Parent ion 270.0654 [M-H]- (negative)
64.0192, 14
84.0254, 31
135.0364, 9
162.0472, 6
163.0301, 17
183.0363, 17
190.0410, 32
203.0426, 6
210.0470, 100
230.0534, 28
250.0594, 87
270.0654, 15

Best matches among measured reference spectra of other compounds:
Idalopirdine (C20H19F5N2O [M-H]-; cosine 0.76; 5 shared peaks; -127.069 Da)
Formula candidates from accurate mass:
C12H9F4N3 (-2.2 ppm), C7H15FN3O5P (-2.4 ppm), C9H10FN5O4 (+3.7 ppm), C9H19ClNO4P (-5.0 ppm); 14 CHNOPSFCl formulas within 5 ppm
Which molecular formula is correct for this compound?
C12H9F4N3
Parent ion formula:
C12H8F4N3-
Which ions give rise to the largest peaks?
250.0594 C12H7F3N3-; 230.0534 C12H6F2N3-; 210.0470 C12H5FN3-; 183.0363 C11H4FN2-; 163.0301 C11H3N2-; 162.0472 C8H5FN3-; 84.0254 C4H3FN-
Q: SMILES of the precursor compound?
Fc1ccc2ncnc(NC3CC3C(F)(F)F)c2c1
Instrument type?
Orbitrap ID-X, MSn scans merged into one pseudo-MS2
CE:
stepped or merged NCE 15/20/40/60
